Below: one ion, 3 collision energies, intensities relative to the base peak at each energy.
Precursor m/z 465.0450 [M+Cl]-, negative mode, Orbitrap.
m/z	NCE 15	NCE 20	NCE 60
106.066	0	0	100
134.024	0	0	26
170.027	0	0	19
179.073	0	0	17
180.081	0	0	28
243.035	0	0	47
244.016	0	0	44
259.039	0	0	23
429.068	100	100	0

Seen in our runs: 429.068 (C21H18ClN2O4S-) tops the low-energy scan, 106.066 (C7H8N-) tops the high-energy scan.
Question: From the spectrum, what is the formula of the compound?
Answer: C21H19ClN2O4S
Question: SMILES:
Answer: c1cc(C(=O)Nc2ccc(OC)cc2)cc(S(=O)(=O)Nc2cccc(C)c2)c1Cl
Question: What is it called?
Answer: 4-chloro-N-(4-methoxyphenyl)-3-(3-toluidinosulfonyl)benzamide
